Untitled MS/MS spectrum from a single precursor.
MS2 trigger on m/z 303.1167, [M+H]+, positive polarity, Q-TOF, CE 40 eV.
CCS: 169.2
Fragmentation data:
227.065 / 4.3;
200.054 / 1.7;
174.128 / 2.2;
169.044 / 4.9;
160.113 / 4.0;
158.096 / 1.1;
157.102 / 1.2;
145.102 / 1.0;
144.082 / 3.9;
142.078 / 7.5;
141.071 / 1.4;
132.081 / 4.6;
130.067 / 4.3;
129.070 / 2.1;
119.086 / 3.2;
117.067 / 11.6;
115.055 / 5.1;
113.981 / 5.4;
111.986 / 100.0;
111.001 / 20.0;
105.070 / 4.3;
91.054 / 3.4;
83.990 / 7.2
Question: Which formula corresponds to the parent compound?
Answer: C16H18N2O2S
Question: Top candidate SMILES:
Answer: Cc1ccccc1C1CN(C(=O)c2cscn2)C(C)CO1
